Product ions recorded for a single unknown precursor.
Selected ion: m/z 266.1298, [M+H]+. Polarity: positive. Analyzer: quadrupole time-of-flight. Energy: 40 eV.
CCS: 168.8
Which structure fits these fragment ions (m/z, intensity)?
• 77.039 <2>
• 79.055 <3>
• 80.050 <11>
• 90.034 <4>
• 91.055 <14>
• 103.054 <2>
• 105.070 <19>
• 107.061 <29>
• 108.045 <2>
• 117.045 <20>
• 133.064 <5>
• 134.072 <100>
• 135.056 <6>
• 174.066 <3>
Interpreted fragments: 134.072 C7H8N3+, 117.045 C7H5N2+, 105.070 C8H9+. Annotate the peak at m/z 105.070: C8H9+. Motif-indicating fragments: 91.055 = benzyl/tropylium; 77.039 = phenyl. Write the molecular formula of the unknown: C16H15N3O. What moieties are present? amide, benzene ring, pyrazole. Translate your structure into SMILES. c1ccc(CCC(=O)Nc2cccc3cn[nH]c23)cc1.
